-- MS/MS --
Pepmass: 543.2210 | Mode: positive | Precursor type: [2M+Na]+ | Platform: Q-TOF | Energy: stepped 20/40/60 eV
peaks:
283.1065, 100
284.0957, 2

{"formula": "C14H16N2O3", "fragments": "283.1065 C14H16N2NaO3+"}
